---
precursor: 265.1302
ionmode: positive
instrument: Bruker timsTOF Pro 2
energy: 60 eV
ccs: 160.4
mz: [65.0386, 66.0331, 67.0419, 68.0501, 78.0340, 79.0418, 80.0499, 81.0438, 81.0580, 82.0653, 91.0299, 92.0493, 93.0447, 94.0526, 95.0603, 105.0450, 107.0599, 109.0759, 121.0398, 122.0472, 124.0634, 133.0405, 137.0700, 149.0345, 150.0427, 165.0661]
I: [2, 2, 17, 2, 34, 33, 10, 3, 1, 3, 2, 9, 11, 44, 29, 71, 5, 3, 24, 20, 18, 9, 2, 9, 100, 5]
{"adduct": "[M+H]+", "neutral_mass": "264.1222", "precursor_ion": "C12H17N4O3+", "fragments": "150.0427 C7H6N2O2+, 122.0472 C6H6N2O+, 121.0398 C6H5N2O+, 105.0450 C6H5N2+, 95.0603 C5H7N2+, 94.0526 C5H6N2+, 79.0418 C5H5N+, 78.0340 C5H4N+", "formula": "C12H16N4O3", "rdbe": "7", "groups": "amide; methoxy; urea; pyridine", "smiles": "COc1ncc(C)cc1NC(=O)NC1(C(N)=O)CC1"}
